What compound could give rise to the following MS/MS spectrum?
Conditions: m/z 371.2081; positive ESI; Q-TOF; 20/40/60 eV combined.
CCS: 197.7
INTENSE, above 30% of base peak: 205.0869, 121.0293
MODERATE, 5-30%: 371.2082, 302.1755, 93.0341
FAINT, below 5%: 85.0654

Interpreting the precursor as [M+H]+ gives M = 371.2081 - 1.0073, i.e. 370.2008 Da.
The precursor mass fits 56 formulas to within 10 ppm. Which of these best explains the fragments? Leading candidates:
C20H26N4O3 +0.9 ppm, 100%
C13H26N10OS -1.0 ppm, 100%
C10H24F2N10O3 +2.0 ppm, 100%
C17H27FN4O4 -2.2 ppm, 100%
C15H27ClN8O +3.2 ppm, 100%
Equal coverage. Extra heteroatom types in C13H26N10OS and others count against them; C20H26N4O3 stands (+0.9 ppm, RDBE 10).
Interpreting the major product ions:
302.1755 C18H24NO3+, loss of C2H3N3
205.0869 C12H13O3+, loss of C8H14N4
121.0293 C7H5O2+, loss of C13H22N4O
93.0341 C6H5O+, loss of C14H22N4O2
The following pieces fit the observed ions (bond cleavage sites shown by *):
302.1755 *CC1CCCN(C(=O)c2ccc(OC3CCOCC3)cc2)C1
205.0869 *C(=O)c1ccc(OC2CCOCC2)cc1
121.0293 *Oc1ccc(C(*)=O)cc1
93.0341 *Oc1ccc(*)cc1
With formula C20H26N4O3, the structure that explains the spectrum is O=C(c1ccc(OC2CCOCC2)cc1)N1CCCC(Cn2ccnn2)C1.
